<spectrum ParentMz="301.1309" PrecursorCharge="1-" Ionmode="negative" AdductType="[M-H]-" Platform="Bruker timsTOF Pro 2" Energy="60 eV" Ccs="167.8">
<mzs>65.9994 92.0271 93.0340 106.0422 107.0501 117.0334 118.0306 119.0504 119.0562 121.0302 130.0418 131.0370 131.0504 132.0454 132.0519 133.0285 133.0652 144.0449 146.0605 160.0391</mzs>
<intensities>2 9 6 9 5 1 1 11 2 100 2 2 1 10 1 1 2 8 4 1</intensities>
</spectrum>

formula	C15H18N4O3
smiles	CCn1nncc1C(=O)N1CCOC(c2cccc(O)c2)C1
